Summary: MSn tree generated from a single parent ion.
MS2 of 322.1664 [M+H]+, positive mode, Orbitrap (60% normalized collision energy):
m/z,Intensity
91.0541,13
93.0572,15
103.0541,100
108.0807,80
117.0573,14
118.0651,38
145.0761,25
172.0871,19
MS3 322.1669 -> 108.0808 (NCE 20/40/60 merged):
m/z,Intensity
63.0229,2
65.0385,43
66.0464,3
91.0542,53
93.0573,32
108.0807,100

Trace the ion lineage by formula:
C18H20N5O+ -(C11H10N4O)-> C7H10N+
Formula	C18H19N5O
Smiles	Cc1cccc(NC(=O)NC(Cn2nccn2)c2ccccc2)c1
